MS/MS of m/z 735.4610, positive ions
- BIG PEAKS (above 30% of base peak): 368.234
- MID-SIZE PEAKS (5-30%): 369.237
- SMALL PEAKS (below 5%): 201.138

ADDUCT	[2M+H]+
FORMULA	C22H29N3O2
PRECURSOR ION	C44H59N6O4+
SMILES	CCC(=O)N1CCCC(C(=O)Nc2c(C(C)C)c(C)nc3ccccc23)C1
INSTRUMENT	Bruker timsTOF Pro 2
COLLISION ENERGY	40 eV
CCS	268.7
